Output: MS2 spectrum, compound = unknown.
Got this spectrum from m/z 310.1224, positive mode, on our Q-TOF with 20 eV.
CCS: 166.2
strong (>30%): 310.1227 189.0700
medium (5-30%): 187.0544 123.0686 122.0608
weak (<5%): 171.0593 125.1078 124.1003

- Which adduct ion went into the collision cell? [M+H]+
- Monoisotopic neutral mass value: 309.1147
- Precursor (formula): C14H20N3O3S+
- Key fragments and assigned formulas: 189.0700 C7H13N2O2S+; 187.0544 C7H11N2O2S+; 124.1003 C7H12N2+; 123.0686 C7H9NO+; 122.0608 C7H8NO+
- Which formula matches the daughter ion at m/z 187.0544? C7H11N2O2S+
- Which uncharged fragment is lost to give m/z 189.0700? C7H7NO
- Candidate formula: C14H19N3O3S
- Unsaturation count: 7
- Which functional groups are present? phenol, aniline nitrogen, sulfonamide, benzene ring, pyrazole
- Assigned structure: CCn1nc(C)c(S(=O)(=O)Nc2c(C)cccc2O)c1C
- Can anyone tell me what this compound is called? 1-ethyl-N-(2-hydroxy-6-methylphenyl)-3,5-dimethyl-1H-pyrazole-4-sulfonamide
